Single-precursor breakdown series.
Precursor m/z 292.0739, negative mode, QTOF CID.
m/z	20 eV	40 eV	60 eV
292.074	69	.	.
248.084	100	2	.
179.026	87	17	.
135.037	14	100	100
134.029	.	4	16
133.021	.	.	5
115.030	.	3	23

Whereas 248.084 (C12H11FN3O2-) is the most intense fragment under gentle conditions, 135.037 (C7H4FN2-) prevails under harsh ones.
Precursor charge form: [M-H]-. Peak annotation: 248.084 C12H11FN3O2-; 135.037 C7H4FN2-; 134.029 C7H3FN2-; 115.030 C7H3N2-. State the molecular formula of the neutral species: C13H12FN3O4. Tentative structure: O=C(c1cc(F)cc2[nH]cnc12)N1CCOCC1C(=O)O.
